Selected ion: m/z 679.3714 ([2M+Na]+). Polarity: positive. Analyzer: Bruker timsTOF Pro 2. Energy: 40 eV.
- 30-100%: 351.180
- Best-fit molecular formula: C18H24N4O2
- Molecular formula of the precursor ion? C36H48N8NaO4+
